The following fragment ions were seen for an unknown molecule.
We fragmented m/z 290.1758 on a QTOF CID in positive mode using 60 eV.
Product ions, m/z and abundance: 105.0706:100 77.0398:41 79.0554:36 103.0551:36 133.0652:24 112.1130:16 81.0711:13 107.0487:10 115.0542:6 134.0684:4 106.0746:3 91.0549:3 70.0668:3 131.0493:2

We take [M+H]+, so the intact neutral weighs 290.1758 - 1.0073 = 289.1685 Da.
Candidates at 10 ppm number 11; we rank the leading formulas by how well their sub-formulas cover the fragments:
C17H23NO3 +2.5 ppm, 97%
C15H20FN5 -6.1 ppm, 97%
C11H24N5O2P +6.1 ppm, 76%
C10H20FN7O2 +7.9 ppm, 76%
C10H23N7OS +0.2 ppm, 74%
Both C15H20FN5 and C17H23NO3 rationalize the MS/MS pattern to the same extent, and the correct formula is C17H23NO3 (+2.5 ppm, RDBE 7).
Peak-by-peak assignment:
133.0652 C9H9O+, loss of C8H15NO2
105.0706 C8H9+, loss of C9H15NO3
103.0551 C8H7+, loss of C9H17NO3
79.0554 C6H7+, loss of C11H17NO3
77.0398 C6H5+, loss of C11H19NO3; phenyl
Here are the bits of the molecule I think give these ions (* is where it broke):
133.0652 *C1CCc2ccccc2O1
105.0706 *CCc1ccccc1*
103.0551 *CCc1ccccc1*
77.0398 *c1ccccc1*
Taken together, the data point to CN(CC1(O)CCCC1)C(=O)C1CCc2ccccc2O1 (C17H23NO3).
